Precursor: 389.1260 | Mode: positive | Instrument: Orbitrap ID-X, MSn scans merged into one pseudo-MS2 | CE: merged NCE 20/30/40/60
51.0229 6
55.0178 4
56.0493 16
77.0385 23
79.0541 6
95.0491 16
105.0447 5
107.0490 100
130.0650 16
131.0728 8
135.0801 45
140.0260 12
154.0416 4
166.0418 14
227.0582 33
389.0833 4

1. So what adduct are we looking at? [M+H]+
2. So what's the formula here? C20H21ClN2O4
3. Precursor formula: C20H22ClN2O4+
4. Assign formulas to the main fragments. 227.0582 C10H12ClN2O2+; 135.0801 C9H11O+; 107.0490 C7H7O+
5. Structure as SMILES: CCOc1ccc(CC(=O)NCC2CN(c3ccc(Cl)cc3)C(=O)O2)cc1
